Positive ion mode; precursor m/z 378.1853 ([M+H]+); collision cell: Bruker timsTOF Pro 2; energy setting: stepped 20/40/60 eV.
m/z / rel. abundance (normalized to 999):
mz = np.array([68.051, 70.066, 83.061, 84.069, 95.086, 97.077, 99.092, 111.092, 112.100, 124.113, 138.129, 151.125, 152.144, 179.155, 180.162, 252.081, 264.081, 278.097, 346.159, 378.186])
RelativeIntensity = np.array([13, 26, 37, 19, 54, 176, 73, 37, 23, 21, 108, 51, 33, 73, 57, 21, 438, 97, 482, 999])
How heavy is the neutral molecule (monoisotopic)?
377.1773
Losses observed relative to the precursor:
CH4O (methanol) to 346.159
What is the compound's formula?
C19H27N3O3S
Report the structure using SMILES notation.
COC(CN1CCN(S(=O)(=O)c2ccccc2C#N)CC1)C1CCCC1
